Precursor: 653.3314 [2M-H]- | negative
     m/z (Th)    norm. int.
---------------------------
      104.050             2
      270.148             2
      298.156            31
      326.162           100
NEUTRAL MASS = 327.1695
FORMULA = C17H21N5O2
FRAGMENTS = 326.162 C17H20N5O2-
GROUPS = amide; benzene ring
SMILES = C1CC2(C1)CCC(CC(=O)Nc1cccc(-c3nnn[nH]3)c1)OC2
INSTRUMENT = Bruker timsTOF Pro 2
COLLISION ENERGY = 40 eV
CCS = 270.6
